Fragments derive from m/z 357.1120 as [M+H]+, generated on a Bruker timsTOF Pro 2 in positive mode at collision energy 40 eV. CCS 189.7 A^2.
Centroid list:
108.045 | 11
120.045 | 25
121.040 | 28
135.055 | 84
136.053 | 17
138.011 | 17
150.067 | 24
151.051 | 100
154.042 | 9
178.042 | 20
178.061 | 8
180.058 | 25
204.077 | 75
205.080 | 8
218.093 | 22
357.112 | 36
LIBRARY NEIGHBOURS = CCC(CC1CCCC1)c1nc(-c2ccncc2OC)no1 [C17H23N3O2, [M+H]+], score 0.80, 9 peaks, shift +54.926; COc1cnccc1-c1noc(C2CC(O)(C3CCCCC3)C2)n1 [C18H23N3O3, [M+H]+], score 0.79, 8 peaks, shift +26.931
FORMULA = C18H17ClN4O2
PRECURSOR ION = C18H18ClN4O2+
FRAGMENTS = 218.093 C11H12N3O2+, 204.077 C10H10N3O2+, 180.058 C10H11ClN+, 178.042 C10H9ClN+, 150.067 C7H8N3O+, 138.011 C7H5ClN+, 121.040 C6H5N2O+, 108.045 C6H6NO+
SMILES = COc1cnccc1-c1noc(C2CCN(c3ccccc3Cl)C2)n1
